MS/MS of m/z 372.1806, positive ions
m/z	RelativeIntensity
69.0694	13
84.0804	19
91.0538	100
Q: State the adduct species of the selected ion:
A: [M+H]+
Q: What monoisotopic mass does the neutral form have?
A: 371.1733
Q: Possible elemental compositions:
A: C21H25NO5 (+0.1 ppm), C12H27F2N7S2 (-1.1 ppm), C14H31ClN3O4P (-2.0 ppm), C15H26N5O4P (+2.9 ppm), C22H21N5O (-3.5 ppm); 29 CHNOPSFCl formulas within 5 ppm
Q: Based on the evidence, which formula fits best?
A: C21H25NO5
Q: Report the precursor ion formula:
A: C21H26NO5+
Q: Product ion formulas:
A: 91.0538 C7H7+
Q: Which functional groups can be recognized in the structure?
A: carboxylic acid; carbamate; benzene ring
Q: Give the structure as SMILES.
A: CC(C)(C)Oc1ccc(CC(NC(=O)OCc2ccccc2)C(=O)O)cc1
Q: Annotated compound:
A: Z-TYR(TBU)-OH
Q: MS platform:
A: Orbitrap ID-X
Q: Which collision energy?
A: NCE 60%
